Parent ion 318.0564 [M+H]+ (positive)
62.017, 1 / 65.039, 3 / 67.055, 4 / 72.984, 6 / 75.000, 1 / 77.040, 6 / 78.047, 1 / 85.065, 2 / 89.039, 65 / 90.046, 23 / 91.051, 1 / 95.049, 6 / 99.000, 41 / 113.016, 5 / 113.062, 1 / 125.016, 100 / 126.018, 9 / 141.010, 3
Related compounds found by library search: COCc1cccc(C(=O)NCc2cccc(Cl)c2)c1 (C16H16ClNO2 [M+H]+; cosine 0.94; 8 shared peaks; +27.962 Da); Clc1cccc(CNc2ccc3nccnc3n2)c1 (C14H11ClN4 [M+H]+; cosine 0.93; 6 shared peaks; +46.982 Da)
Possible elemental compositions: C13H16ClNO4S (+0.8 ppm), C10H17ClFNO5S (-2.8 ppm), C8H10F3N3O7 (+6.4 ppm); 72 CHNOPSFCl formulas within 10 ppm
Determine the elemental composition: C13H16ClNO4S
Fragment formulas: 125.016 C7H6Cl+; 113.016 C6H6Cl+; 95.049 C6H7O+; 89.039 C7H5+; 77.040 C6H5+; 67.055 C5H7+
Proposed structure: C=C(C)CC(NS(=O)(=O)c1ccc(C)cc1Cl)C(=O)O
Instrument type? Bruker timsTOF Pro 2
Which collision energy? 60 eV
Collision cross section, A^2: 165.7
